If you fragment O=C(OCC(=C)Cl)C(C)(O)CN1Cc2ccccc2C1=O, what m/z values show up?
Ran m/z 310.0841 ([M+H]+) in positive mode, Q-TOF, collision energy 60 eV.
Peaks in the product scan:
146.0609 = 100 [C9H8NO+]; 118.0662 = 69 [C8H8N+]
91.0554 = 63 [C7H7+]; 134.0612 = 56 [C8H8NO+]
132.0457 = 38 [C8H6NO+]; 118.0422 = 37
119.0501 = 33 [C8H7O+]; 116.0504 = 31 [C8H6N+]
172.0766 = 21 [C11H10NO+]; 103.0552 = 21 [C8H7+]
90.0471 = 21 [C7H6+]; 89.0397 = 18 [C7H5+]
